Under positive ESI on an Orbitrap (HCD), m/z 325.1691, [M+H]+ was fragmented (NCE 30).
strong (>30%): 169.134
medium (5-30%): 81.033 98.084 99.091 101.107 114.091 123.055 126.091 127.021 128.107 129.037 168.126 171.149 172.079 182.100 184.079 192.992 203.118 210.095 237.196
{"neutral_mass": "324.1620", "fragments": "169.134 C9H17N2O+; 168.126 C9H16N2O+; 128.107 C7H14NO+; 126.091 C7H12NO+; 123.055 C6H7N2O+; 101.107 C5H13N2+; 98.084 C5H10N2+; 81.033 C5H5O+", "formula": "C15H24N4O2S", "groups": "amide; tertiary amine", "smiles": "CCCc1nnsc1C(=O)N1CCCN(C2CCOC2)CC1"}
